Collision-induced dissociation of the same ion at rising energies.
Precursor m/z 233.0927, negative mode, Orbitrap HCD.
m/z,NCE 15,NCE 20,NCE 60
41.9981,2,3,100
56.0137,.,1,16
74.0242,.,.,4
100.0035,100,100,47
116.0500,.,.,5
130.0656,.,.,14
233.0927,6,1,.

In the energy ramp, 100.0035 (C3H2NO3-) starts as the base peak and 41.9981 (CNO-) ends as it.
1. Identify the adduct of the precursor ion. [M-H]-
2. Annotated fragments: 130.0656 C9H8N-, 100.0035 C3H2NO3-, 56.0137 C2H2NO-, 41.9981 CNO-
3. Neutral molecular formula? C12H14N2O3
4. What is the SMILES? O=C(O)CNC(=O)N1CCc2ccccc2C1
